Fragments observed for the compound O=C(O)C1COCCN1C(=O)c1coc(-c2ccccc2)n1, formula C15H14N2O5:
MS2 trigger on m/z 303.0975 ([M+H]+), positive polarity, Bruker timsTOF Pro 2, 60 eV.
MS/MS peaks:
144.0453 (I=12)  116.0503 (I=100)  89.0393 (I=37)  77.0394 (I=3)
